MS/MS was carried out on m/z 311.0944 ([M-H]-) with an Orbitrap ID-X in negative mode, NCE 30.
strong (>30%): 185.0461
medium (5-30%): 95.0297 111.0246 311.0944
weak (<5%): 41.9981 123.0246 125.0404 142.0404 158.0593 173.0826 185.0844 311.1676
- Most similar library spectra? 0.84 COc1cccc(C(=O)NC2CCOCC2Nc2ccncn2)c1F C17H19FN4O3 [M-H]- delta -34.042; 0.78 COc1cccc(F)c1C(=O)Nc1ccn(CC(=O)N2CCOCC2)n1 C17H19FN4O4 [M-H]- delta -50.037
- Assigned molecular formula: C16H13FN4O2
- Which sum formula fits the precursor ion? C16H12FN4O2-
- Structure, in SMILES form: COc1ccc(F)cc1C(=O)Nc1cccc(-c2ncn[nH]2)c1
